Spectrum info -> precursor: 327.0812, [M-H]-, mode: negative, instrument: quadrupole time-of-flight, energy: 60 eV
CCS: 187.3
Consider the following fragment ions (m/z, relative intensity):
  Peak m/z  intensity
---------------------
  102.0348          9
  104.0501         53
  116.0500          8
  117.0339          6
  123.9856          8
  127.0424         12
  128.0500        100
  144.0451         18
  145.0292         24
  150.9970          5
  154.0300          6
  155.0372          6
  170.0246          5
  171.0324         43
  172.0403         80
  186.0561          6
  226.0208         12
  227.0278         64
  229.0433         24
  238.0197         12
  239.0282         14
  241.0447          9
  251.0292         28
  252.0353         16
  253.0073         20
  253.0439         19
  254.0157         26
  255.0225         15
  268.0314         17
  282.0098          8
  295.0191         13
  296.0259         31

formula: C17H16N2O3S
precursor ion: C17H15N2O3S-
fragments: 296.0259 C15H8N2O3S-, 268.0314 C14H8N2O2S-, 253.0439 C14H9N2OS-, 252.0353 C14H8N2OS-, 251.0292 C14H7N2OS-
groups: methoxy, benzene ring, thiophene, pyrimidine
smiles: COc1cc(C=C(C)c2nc3sccc3c(=O)[nH]2)cc(OC)c1
